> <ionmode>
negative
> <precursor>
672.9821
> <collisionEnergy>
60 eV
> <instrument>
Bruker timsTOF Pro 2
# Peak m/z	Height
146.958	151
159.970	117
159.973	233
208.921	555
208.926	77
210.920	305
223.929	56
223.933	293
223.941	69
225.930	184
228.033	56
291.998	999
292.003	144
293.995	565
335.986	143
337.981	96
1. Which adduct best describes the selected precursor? [2M-H]-
2. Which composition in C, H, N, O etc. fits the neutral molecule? C12H13Cl2NO4S
3. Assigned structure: O=C(O)C1CCN(S(=O)(=O)c2cc(Cl)cc(Cl)c2)CC1
